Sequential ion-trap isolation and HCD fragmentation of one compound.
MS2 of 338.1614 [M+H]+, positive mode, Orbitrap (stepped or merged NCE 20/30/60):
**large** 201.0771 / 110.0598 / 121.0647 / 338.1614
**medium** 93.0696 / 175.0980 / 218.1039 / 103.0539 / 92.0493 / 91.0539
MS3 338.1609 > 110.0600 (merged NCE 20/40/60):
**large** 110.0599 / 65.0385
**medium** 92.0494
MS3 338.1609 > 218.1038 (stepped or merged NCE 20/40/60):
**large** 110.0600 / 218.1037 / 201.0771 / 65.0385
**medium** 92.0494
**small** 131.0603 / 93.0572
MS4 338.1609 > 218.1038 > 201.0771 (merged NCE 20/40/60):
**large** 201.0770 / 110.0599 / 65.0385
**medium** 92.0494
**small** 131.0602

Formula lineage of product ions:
C18H20N5O2+ -(C8H8O)-> C10H12N5O+ -(H3N)-> C10H9N4O+
1. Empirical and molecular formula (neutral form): C18H19N5O2
2. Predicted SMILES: O=C(NCCc1ccc(O)cc1)Nc1ccn(Cc2ccccn2)n1
